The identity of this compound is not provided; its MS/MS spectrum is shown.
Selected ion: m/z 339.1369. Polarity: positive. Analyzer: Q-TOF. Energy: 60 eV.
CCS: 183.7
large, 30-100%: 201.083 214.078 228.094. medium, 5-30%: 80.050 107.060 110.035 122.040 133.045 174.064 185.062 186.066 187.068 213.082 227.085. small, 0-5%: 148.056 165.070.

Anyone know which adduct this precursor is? [M+H]+. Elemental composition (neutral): C17H15FN6O. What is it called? 3-[3-(4-fluorophenyl)-5H,6H,7H,8H-pyrido[4,3-c]pyridazine-6-carbonyl]-1-methyl-1H-1,2,4-triazole. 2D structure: n1nc2c(cc1-c1ccc(F)cc1)CN(C(=O)c1ncn(C)n1)CC2.
